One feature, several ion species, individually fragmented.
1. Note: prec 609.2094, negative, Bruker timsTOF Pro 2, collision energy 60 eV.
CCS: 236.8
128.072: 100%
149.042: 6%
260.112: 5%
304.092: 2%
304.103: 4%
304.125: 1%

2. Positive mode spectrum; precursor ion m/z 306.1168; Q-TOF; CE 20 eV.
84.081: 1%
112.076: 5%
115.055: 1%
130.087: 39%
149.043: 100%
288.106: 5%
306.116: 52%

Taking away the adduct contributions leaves 305.1083 from 609.2094 as [2M-H]-; 305.1095 from 306.1168 as [M+H]+.
{"formula": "C16H19NO3S", "fragments": "from the [2M-H]- precursor, 304.103 C16H18NO3S-; 260.112 C15H18NOS-; 149.042 C9H9S-; 128.072 C6H10NO2-", "smiles": "O=C(O)C1CCCN(C(=O)C2SCCc3ccccc32)C1"}
